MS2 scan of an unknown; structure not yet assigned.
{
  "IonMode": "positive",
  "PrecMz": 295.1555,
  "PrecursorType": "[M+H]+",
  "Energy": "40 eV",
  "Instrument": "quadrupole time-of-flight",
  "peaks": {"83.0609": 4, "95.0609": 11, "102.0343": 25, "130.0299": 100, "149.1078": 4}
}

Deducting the [M+H]+ adduct from the precursor gives 295.1555 - 1.0073 = 294.1482 Da.
21 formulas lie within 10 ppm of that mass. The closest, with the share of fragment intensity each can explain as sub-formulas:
C17H18N4O +0.6 ppm, 100%
C14H19FN4O2 -3.3 ppm, 100%
C15H23N2O2P -5.1 ppm, 100%
Parsimony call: C17H18N4O (+0.6 ppm, RDBE 11) beats C14H19FN4O2, which covers the fragments equally but needs more heteroatom kinds.
Fragment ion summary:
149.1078 C9H13N2+, loss of C8H6N2O
130.0299 C8H4NO+, loss of C9H15N3
102.0343 C7H4N+, loss of C10H15N3O
95.0609 C5H7N2+, loss of C12H12N2O
83.0609 C4H7N2+, loss of C13H12N2O
Annotated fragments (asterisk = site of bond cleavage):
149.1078 *CCCCC(*)c1cnn(C)c1
130.0299 *C(=O)c1cccc(C#N)c1
102.0343 *c1cccc(C#N)c1
95.0609 *C(*)c1cnn(C)c1
Answer: C17H18N4O, Cn1cc(C2CCCCN2C(=O)c2cccc(C#N)c2)cn1
